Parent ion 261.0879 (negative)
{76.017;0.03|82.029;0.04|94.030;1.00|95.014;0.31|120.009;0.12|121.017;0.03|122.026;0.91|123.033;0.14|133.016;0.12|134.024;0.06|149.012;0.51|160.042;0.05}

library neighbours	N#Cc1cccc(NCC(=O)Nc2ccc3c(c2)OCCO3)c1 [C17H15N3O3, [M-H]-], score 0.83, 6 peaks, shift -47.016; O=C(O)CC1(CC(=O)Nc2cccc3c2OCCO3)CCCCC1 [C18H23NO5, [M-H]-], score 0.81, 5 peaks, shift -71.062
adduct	[M-H]-
candidate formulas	C11H16F2N2OS (+0.1 ppm), C13H14N2O4 (-0.7 ppm), C10H18ClF3O2 (+1.7 ppm), C9H18F3O3P (+2.3 ppm), C13H17ClF2O (+6.0 ppm); 21 CHNOPSFCl formulas within 10 ppm
formula	C13H14N2O4
fragments	149.012 C7H3NO3-, 122.026 C6H4NO2-, 94.030 C5H4NO-
smiles	COc1ccc(O)c(NC(=O)c2oc(C)nc2C)c1
name	N-(2-hydroxy-5-methoxyphenyl)-2,4-dimethyl-1,3-oxazole-5-carboxamide
instrument	Bruker timsTOF Pro 2
collision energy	60 eV
ccs	163.4
